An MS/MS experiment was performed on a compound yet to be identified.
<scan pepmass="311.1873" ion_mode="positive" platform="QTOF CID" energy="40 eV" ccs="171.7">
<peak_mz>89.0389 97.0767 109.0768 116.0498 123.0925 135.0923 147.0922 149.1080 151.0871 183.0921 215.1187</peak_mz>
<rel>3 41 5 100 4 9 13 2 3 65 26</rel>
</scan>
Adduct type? [M+H]+. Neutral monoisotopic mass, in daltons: 310.1794. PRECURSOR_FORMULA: C18H23N4O+. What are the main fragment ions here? 215.1187 C13H15N2O+; 183.0921 C12H11N2+; 147.0922 C9H11N2+; 135.0923 C8H11N2+; 123.0925 C7H11N2+; 116.0498 C8H6N+; 109.0768 C6H9N2+; 97.0767 C5H9N2+. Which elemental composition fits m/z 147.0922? C9H11N2+. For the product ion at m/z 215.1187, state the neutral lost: C5H8N2. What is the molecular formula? C18H22N4O. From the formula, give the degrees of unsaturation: 10. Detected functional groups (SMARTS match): methoxy; tertiary amine; nitrile; benzene ring; pyrrolidine; imidazole. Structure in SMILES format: COC1CC(c2nc(C)c(C)[nH]2)N(Cc2ccc(C#N)cc2)C1.
